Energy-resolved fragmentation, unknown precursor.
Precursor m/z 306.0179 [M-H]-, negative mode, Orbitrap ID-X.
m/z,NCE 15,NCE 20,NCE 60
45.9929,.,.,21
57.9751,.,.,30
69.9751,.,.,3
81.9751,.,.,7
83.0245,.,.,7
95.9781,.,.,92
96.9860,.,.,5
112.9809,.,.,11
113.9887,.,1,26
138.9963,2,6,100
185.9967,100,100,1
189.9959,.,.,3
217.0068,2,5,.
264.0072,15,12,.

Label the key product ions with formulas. 264.0072 C10H6N3O4S-, 113.9887 C3H2N2OS-, 112.9809 C3HN2OS-, 95.9781 C3N2S-, 45.9929 NO2-. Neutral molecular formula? C12H9N3O5S. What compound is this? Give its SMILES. CC(=O)Oc1ccccc1C(=O)Nc1ncc([N+](=O)[O-])s1. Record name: Nitazoxanide.
